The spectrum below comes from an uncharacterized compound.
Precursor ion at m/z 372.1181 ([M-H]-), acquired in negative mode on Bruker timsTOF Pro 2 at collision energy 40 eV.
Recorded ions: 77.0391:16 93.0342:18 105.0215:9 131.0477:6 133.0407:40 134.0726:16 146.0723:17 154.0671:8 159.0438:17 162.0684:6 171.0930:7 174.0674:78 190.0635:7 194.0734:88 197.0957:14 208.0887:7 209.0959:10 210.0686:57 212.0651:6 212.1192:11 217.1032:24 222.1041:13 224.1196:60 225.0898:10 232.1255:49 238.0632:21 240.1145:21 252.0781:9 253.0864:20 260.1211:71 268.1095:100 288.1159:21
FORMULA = C16H18F3N3O4
SMILES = CCc1oc(C(=O)NC(c2c(C)nn(C)c2C)C(F)(F)F)cc1C(=O)O
